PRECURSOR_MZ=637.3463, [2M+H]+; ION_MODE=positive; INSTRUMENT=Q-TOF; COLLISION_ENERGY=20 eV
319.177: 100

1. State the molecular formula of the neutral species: C16H22N4O3
2. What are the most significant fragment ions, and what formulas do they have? 319.177 C16H23N4O3+
